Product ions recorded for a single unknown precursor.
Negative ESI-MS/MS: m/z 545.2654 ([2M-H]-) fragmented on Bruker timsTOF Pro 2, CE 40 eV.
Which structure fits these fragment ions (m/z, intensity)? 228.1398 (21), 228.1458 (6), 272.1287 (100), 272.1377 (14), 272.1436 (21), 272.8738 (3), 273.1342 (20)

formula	C16H19NO3
groups	carboxylic acid; amide; benzene ring
smiles	O=C(O)c1ccc(CCNC(=O)C2CC=CCC2)cc1
